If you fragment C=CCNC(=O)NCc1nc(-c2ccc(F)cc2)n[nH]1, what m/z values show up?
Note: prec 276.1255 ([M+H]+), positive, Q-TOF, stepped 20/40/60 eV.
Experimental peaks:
major (over 30%): 122.041 176.062 [C9H7FN3+] 193.088 [C9H10FN4+]. moderate (5 to 30%): 95.029 [C6H4F+]. minor (up to 5%): 164.061 [C8H7FN3+] 219.066 219.070.
